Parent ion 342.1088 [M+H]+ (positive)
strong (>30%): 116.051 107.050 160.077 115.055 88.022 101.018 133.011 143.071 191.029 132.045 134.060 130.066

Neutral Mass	341.1010
Candidate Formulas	C15H17F2N3O2S (+1.7 ppm), C11H21Cl2N5O3 (-1.8 ppm), C9H19F4N3O4S (-5.0 ppm), C15H12FN7O2 (-6.2 ppm), C17H16ClN5O (-8.3 ppm); 79 CHNOPSFCl formulas within 10 ppm
Formula	C15H17F2N3O2S
Fragments	107.050 C7H7O+
Smiles	CCc1nsc(N2CCOC(c3ccc(OC(F)F)cc3)C2)n1
Instrument	Bruker timsTOF Pro 2
Collision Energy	60 eV
Ccs	179.5
